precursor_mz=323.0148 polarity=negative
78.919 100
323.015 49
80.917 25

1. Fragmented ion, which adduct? [M-H]-
2. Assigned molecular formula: C12H13BrN4O2
3. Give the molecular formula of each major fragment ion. 78.919 Br-
4. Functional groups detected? amide, methoxy, benzene ring, aryl bromide
5. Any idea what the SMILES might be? COc1ccc(C(=O)NCc2ncnn2C)cc1Br
6. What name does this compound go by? 3-bromo-4-methoxy-N-[(1-methyl-1H-1,2,4-triazol-5-yl)methyl]benzamide
7. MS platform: Bruker timsTOF Pro 2
8. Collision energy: 20/40/60 eV combined
9. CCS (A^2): 167.6
